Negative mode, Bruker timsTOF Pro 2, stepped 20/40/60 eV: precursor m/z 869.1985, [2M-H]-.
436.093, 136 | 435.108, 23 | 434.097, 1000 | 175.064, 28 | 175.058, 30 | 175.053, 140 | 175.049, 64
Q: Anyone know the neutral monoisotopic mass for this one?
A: 435.1020
Q: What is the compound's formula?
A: C20H22ClN3O4S
Q: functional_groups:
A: amide, sulfonamide, benzene ring, piperidine, aryl chloride
Q: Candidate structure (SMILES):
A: CC(=O)Nc1ccc(NC(=O)c2cc(S(=O)(=O)N3CCCCC3)ccc2Cl)cc1
